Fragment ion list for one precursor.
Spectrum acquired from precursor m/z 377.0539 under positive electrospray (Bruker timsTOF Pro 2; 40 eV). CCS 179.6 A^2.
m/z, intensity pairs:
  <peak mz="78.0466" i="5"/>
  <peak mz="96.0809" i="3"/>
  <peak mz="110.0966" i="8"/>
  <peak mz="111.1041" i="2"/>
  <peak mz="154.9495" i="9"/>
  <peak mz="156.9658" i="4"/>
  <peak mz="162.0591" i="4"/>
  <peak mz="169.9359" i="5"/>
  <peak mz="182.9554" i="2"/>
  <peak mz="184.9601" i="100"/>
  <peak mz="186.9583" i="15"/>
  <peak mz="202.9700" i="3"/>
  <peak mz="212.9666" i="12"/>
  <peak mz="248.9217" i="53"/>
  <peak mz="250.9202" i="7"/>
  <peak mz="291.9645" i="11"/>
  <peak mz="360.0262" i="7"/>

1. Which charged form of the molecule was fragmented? [M+H]+
2. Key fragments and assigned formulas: 291.9645 C9H11BrNO3S+, 248.9217 C7H6BrO3S+, 184.9601 C7H6BrO+
3. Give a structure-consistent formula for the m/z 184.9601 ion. C7H6BrO+
4. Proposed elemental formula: C14H21BrN2O3S
5. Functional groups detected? methoxy; primary amine; sulfonamide; benzene ring; piperidine; aryl bromide
6. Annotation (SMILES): COc1cc(S(=O)(=O)N2CCCC(C(C)N)C2)ccc1Br
